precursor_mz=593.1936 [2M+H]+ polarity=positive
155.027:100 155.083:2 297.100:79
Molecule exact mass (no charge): 296.0928. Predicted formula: C14H17ClN2O3. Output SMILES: COc1ccc(CNC(=O)C2CC(=O)N(C)C2)cc1Cl. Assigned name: N-[(3-chloro-4-methoxyphenyl)methyl]-1-methyl-5-oxopyrrolidine-3-carboxamide. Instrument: Bruker timsTOF Pro 2. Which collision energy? 20/40/60 eV combined. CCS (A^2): 225.4.
